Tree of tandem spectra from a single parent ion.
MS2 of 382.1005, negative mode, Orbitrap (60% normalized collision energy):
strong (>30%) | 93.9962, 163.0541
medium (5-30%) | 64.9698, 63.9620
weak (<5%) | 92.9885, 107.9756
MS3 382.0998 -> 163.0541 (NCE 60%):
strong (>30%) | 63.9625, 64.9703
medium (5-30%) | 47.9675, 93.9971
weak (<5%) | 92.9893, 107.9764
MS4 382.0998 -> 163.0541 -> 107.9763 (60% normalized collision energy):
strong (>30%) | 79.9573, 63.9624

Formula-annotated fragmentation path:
C12H18F2N5O5S- -(C7H7F2N3O3)-> C5H11N2O2S-
Precursor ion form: [M+HCOO]-
What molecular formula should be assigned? C11H17F2N5O3S
Title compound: N-[5-(difluoromethyl)-1-methyl-1H-pyrazol-4-yl]-3-(methylsulfamoyl)pyrrolidine-1-carboxamide
Resolved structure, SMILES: CNS(=O)(=O)C1CCN(C(=O)Nc2cnn(C)c2C(F)F)C1
